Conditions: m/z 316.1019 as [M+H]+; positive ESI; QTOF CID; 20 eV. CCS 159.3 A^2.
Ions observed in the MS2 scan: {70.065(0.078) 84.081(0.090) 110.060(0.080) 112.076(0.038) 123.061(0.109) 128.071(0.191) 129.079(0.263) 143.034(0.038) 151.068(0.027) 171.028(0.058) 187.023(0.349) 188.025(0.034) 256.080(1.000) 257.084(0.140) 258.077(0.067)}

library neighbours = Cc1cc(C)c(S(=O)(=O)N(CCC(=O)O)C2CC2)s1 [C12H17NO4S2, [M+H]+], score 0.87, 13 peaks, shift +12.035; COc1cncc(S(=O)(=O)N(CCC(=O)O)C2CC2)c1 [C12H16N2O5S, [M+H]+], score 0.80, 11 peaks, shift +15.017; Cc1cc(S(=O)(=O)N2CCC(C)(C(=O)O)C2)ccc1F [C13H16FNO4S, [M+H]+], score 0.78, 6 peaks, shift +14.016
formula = C14H18FNO4S
smiles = Cc1cc(F)cc(C)c1S(=O)(=O)N(CCC(=O)O)C1CC1
name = 3-(N-cyclopropyl-4-fluoro-2,6-dimethylbenzenesulfonamido)propanoic acid
